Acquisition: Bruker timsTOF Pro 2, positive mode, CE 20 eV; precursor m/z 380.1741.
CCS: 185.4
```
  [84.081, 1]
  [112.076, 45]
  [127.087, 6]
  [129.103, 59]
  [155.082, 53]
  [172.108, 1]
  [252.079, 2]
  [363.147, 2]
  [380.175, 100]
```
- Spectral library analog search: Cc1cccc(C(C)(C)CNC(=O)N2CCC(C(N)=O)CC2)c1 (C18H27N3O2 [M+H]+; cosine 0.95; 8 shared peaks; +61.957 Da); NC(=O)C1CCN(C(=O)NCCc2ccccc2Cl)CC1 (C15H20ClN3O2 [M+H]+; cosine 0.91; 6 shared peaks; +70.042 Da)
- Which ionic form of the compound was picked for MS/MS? [M+H]+
- Calculate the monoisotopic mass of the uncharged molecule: 379.1663
- Empirical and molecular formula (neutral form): C19H26ClN3O3
- Which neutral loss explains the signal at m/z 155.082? C12H16ClNO
- How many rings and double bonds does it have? 8
- Molecular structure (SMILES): NC(=O)C1CCN(C(=O)NCC2(c3cccc(Cl)c3)CCOCC2)CC1
